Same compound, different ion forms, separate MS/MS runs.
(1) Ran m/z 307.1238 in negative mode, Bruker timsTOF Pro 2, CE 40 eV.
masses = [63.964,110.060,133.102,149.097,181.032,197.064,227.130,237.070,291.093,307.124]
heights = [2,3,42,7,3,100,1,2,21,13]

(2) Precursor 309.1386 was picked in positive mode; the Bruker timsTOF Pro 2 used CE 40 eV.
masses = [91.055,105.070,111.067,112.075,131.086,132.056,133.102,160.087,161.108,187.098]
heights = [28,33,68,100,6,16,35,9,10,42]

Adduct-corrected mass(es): 308.1311 from 307.1238 as [M-H]-, 308.1313 from 309.1386 as [M+H]+.
1. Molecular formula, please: C14H20N4O2S
2. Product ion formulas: from the [M+H]+ precursor, 133.102 C10H13+, 131.086 C10H11+, 111.067 C4H7N4+
3. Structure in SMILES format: CCc1n[nH]c(NS(=O)(=O)c2ccc(C(C)(C)C)cc2)n1
